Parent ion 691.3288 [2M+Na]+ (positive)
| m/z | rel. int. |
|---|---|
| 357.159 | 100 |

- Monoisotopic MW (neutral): 334.1693
- Give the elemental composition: C18H23FN2O3
- MS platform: Bruker timsTOF Pro 2
- Which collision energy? 40 eV
- Collision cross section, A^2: 244.9
